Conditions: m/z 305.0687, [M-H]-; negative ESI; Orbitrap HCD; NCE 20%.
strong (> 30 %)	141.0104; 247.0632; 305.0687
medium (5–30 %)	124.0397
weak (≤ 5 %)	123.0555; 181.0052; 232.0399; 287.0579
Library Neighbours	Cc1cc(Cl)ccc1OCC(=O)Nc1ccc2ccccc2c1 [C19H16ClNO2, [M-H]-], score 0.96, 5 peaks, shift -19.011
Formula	C15H15ClN2O3
Fragments	247.0632 C13H12ClN2O-
Groups	amide, methoxy, benzene ring, pyridine, aryl chloride
Smiles	COc1ccc(NC(=O)COc2ccc(Cl)cc2C)cn1
Name	2-(4-chloro-2-methylphenoxy)-N-(6-methoxy-3-pyridinyl)acetamide
